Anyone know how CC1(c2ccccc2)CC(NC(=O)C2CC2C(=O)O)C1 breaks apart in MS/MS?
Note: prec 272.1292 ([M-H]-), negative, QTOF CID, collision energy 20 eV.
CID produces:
[83.0492, 3] C5H7O-
[110.0604, 46] C6H8NO-
[228.1395, 93] C15H18NO-
[254.1180, 5] C16H16NO2-
[272.1289, 100] C16H18NO3-
Ion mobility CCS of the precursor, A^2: 183.0
